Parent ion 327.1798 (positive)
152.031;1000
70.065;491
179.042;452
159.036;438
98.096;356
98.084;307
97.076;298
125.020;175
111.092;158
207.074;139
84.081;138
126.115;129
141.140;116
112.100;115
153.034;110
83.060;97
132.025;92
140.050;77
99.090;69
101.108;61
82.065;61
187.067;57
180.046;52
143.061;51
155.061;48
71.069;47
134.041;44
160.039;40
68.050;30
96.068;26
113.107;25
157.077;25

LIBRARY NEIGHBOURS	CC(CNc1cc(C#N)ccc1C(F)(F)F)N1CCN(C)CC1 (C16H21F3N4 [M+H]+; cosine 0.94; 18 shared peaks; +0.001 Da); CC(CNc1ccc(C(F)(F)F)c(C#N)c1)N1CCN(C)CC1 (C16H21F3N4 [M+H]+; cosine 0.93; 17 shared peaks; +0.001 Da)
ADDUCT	[M+H]+
FORMULA	C16H21F3N4
PRECURSOR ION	C16H22F3N4+
FRAGMENTS	179.042 C9H5F2N2+; 152.031 C8H4F2N+; 98.096 C6H12N+; 98.084 C5H10N2+; 70.065 C4H8N+
SMILES	CN1CCN(CC(C)Nc2cc(C#N)ccc2C(F)(F)F)CC1
INSTRUMENT	Bruker timsTOF Pro 2
COLLISION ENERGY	60 eV
CCS	173.2
